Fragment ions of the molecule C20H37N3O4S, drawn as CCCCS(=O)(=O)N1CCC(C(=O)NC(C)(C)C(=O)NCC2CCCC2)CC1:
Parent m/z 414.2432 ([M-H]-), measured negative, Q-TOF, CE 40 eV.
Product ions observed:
136.0439=100,
183.1505=47,
294.2205=44,
79.9827=15,
121.0325=14,
209.1295=9,
414.2429=9,
265.1915=8,
277.1893=6,
121.0398=3,
148.0462=3
